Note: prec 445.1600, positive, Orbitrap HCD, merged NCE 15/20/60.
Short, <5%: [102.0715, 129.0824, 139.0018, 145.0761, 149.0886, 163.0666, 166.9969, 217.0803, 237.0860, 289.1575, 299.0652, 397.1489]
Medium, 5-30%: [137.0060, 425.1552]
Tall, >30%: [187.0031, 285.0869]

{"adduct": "[M+H]+", "candidate_formulas": "C15H29F4O8P (-2.0 ppm), C21H22F2N6OS (-3.7 ppm), C22H28Cl2F2N2O (-4.4 ppm), C17H28Cl2F2N4O3 (+4.7 ppm); 125 CHNOPSFCl formulas within 5 ppm", "formula": "C21H22F2N6OS", "fragments": "425.1552 C21H22FN6OS+, 285.0869 C13H15F2N2OS+, 187.0031 C8H5F2OS+, 166.9969 C8H4FOS+, 137.0060 C7H5OS+", "neutral_losses": "FH (hydrogen fluoride) to 425.1552", "smiles": "Cc1ccc(-n2nnnc2CN2CCN(C(=O)c3ccccc3SC(F)F)CC2)cc1"}
